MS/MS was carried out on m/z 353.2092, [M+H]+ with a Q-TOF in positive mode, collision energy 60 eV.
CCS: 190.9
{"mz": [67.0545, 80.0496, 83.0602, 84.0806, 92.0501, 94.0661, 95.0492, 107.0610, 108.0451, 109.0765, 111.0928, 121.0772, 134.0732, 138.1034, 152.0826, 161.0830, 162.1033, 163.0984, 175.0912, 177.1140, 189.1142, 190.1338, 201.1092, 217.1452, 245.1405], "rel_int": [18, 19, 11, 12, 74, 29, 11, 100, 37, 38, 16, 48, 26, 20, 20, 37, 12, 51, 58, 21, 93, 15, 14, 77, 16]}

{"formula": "C19H24N6O", "smiles": "Cc1ccc(NC(=O)C2CCCN(c3cc(NC4CC4)ncn3)C2)nc1"}
